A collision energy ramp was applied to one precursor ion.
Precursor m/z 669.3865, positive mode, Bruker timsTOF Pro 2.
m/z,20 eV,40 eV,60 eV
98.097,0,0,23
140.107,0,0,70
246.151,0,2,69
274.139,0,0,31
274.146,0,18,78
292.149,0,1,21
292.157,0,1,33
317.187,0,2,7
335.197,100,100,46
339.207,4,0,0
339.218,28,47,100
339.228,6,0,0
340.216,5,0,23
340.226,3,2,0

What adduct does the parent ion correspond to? [2M+H]+. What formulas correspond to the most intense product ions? 335.197 C18H27N2O4+; 292.157 C16H22NO4+; 274.146 C16H20NO3+; 246.151 C15H20NO2+; 98.097 C6H12N+. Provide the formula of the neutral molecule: C18H26N2O4. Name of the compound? N-(2-hydroxyethyl)-2-{4-[2-(4-methylpiperidin-1-yl)-2-oxoethoxy]phenyl}acetamide. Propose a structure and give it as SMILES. CC1CCN(C(=O)COc2ccc(CC(=O)NCCO)cc2)CC1.
